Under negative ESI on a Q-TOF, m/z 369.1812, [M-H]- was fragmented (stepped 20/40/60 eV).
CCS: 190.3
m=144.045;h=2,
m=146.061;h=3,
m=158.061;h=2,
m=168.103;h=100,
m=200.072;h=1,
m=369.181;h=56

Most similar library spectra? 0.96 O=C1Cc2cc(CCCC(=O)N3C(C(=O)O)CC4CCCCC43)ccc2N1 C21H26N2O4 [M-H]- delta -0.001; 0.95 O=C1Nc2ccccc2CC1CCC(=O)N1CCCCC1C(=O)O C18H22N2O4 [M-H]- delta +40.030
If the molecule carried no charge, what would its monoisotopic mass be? 370.1893
Possible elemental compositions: C19H28F2N2OS (-1.5 ppm), C21H26N2O4 (-2.1 ppm), C19H25F3N2O2 (+4.5 ppm); 60 CHNOPSFCl formulas within 10 ppm
Which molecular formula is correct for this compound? C21H26N2O4
Main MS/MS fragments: 168.103 C9H14NO2-
Deduced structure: C1c2ccccc2NC(=O)C1CCC(=O)N1C(C(=O)O)CC2CCCCC21
